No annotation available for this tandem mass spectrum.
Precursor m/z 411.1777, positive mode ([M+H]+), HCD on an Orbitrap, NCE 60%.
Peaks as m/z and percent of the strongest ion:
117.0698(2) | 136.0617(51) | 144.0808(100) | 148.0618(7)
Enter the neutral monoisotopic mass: 410.1703
Anyone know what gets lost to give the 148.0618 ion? C14H17NO4
Diagnostic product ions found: 136.0617 = protonated adenine
Molecular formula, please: C20H22N6O4
Rings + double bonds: 13
Candidate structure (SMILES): OCC1OC(n2cnc3c(NCCc4c[nH]c5ccccc45)ncnc32)C(O)C1O
What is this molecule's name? A2AR-agonist-1
